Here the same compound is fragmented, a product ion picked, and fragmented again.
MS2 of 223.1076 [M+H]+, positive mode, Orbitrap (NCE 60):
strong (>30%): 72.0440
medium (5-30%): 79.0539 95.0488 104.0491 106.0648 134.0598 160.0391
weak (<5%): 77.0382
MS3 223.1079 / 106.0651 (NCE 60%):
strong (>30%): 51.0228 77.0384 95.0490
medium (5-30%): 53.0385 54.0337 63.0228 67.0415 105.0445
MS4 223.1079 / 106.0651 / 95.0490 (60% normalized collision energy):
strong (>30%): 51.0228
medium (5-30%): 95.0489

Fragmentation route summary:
C11H15N2O3+, minus C4H7NO3 gives C7H8N+
{"formula": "C11H14N2O3", "name": "2-[(dimethylcarbamoyl)amino]-5-methylbenzoic acid", "smiles": "Cc1ccc(NC(=O)N(C)C)c(C(=O)O)c1"}
